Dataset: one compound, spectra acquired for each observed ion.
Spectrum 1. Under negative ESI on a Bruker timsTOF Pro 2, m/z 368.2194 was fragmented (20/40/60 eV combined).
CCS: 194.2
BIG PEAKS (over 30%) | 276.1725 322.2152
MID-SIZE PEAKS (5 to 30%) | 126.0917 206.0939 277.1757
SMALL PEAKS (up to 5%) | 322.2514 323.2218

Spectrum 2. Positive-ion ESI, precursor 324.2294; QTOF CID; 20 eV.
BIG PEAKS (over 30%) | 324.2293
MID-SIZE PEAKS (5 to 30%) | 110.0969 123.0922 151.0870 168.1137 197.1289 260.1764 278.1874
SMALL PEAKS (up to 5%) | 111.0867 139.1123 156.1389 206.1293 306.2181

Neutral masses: 323.2212 from 368.2194 as [M+HCOO]-; 323.2221 from 324.2294 as [M+H]+.
FORMULA: C17H29N3O3
FRAGMENTS: from the [M+H]+ precursor, 260.1764 C15H22N3O+; 168.1137 C8H14N3O+; 151.0870 C8H11N2O+; 123.0922 C7H11N2+; 110.0969 C7H12N+
SMILES: CCOC1CC(O)(CNC(=O)Cc2c(C)nn(C)c2C)C1(C)C
